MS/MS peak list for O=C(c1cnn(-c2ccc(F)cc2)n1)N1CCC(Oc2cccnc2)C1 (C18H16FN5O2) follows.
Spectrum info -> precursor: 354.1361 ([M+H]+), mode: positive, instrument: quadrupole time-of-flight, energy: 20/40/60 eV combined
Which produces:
mz,intensity
83.0296,5
96.0448,100
107.0297,8
134.0406,12
135.0361,13
190.0414,66
259.0989,17
354.1367,55
